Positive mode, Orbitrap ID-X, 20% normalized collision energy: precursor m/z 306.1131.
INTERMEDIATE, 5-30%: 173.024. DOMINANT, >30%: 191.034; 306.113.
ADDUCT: [M+H]+
NEUTRAL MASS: 305.1052
FORMULA: C19H15NO3
RDBE: 13
SMILES: O=C(c1cc2ccccc2c(=O)o1)N1CCCc2ccccc21
